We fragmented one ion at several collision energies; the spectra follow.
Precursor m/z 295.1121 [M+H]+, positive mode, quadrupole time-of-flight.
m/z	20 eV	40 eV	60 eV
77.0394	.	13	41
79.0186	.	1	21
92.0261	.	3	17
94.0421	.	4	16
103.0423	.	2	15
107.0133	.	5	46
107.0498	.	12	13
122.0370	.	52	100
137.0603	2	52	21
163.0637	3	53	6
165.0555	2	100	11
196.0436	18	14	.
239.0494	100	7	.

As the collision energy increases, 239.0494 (C10H11N2O3S+) gives way to 122.0370 (C7H6O2+) as the dominant ion.
1. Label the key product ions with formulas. 239.0494 C10H11N2O3S+, 137.0603 C8H9O2+, 122.0370 C7H6O2+, 107.0498 C7H7O+, 94.0421 C6H6O+, 92.0261 C6H4O+, 77.0394 C6H5+
2. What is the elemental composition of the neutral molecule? C14H18N2O3S
3. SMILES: CCC(C)Sc1nnc(-c2cc(OC)cc(OC)c2)o1
